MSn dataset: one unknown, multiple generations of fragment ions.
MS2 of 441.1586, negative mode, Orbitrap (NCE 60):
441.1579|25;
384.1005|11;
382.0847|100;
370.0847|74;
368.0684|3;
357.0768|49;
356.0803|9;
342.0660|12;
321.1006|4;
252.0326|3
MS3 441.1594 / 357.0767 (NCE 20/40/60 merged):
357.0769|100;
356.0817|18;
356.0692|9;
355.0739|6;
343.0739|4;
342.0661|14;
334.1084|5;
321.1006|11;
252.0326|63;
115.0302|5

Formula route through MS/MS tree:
C25H22ClN6-, minus C5H10N gives C20H12ClN5-
ADDUCT: [M-H]-
FORMULA: C25H23ClN6
SMILES: CN1CCN(c2ccc3nc(-c4ccc5nc(-c6ccc(Cl)cc6)[nH]c5c4)[nH]c3c2)CC1
